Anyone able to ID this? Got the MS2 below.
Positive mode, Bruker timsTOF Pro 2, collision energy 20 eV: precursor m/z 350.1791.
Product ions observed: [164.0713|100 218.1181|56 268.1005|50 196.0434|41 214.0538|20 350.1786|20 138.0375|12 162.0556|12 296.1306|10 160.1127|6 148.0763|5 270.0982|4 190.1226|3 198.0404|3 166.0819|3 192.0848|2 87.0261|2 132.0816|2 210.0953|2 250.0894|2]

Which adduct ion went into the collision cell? [M+H]+
What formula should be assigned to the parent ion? C19H28NO3S+
Label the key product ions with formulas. 296.1306 C15H22NO3S+, 268.1005 C13H18NO3S+, 218.1181 C13H16NO2+, 214.0538 C9H12NO3S+, 196.0434 C9H10NO2S+, 164.0713 C9H10NO2+, 162.0556 C9H8NO2+, 138.0375 C7H8NS+
Which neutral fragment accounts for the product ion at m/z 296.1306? C4H6
Molecular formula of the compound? C19H27NO3S
Report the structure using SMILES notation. O=C(COCC1CC1)Nc1cccc(CS(=O)C2CCCCC2)c1
